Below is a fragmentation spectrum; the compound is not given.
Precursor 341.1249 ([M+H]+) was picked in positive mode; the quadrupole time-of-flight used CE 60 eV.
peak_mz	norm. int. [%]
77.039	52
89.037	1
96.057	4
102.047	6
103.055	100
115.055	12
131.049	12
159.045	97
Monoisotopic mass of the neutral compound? 340.1172. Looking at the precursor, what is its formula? C17H17N4O4+. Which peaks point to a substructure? 77.039 = phenyl. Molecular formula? C17H16N4O4. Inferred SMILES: Cc1c(C(=O)N2Cc3nnc(C)n3CC2C(=O)O)oc2ccccc12. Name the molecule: 3-methyl-7-(3-methyl-1-benzofuran-2-carbonyl)-5H,6H,7H,8H-[1,2,4]triazolo[4,3-a]pyrazine-6-carboxylic acid.
